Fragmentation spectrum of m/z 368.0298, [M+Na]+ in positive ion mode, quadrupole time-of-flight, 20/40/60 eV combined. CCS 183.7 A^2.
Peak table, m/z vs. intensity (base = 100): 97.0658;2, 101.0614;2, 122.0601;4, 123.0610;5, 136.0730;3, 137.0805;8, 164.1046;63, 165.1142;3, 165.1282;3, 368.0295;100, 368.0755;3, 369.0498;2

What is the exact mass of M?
345.0398
Which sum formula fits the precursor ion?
C14H20BrNNaO2S+
Any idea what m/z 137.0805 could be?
C6H12NNaO+
Based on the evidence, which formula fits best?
C14H20BrNO2S
Which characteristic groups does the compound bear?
amide; benzene ring; aryl bromide
Structure, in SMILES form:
C(C)(C)CNC(=O)CCCS(=O)c1ccc(Br)cc1
